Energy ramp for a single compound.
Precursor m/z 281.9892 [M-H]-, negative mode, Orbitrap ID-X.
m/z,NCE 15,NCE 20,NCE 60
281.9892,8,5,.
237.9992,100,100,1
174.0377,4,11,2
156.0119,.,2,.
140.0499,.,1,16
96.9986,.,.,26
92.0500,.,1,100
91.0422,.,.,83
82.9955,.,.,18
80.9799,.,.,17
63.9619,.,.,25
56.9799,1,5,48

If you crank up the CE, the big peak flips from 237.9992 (C10H8NO2S2-) to 92.0500 (C6H6N-).
Q: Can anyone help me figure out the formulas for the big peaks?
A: 237.9992 C10H8NO2S2-, 92.0500 C6H6N-, 91.0422 C6H5N-, 82.9955 C4H3S-, 80.9799 C4HS-, 63.9619 O2S-
Q: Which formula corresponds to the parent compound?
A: C11H9NO4S2
Q: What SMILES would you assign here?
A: O=C(O)c1cc(S(=O)(=O)Nc2ccccc2)cs1
